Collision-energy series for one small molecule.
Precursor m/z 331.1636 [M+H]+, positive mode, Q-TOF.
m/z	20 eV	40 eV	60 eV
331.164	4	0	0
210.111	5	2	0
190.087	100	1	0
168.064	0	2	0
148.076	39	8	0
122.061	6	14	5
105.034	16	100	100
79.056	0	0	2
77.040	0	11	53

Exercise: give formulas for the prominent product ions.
190.087 C11H12NO2+
Which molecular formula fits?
C16H21F3N2O2
Structure, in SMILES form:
CCCN(CC(F)(F)F)C(=O)CC(C)NC(=O)c1ccccc1
